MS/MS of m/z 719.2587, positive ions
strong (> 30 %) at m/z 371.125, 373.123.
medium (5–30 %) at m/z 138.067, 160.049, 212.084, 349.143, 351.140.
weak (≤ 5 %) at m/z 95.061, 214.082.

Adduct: [2M+Na]+
Neutral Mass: 348.1353
Formula: C17H21ClN4O2
Smiles: Cn1ccnc1CNC(=O)N1CCC(Oc2ccccc2Cl)CC1
Name: 4-(2-chlorophenoxy)-N-[(1-methyl-1H-imidazol-2-yl)methyl]piperidine-1-carboxamide
Instrument: Bruker timsTOF Pro 2
Collision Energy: 20/40/60 eV combined
Ccs: 263.2
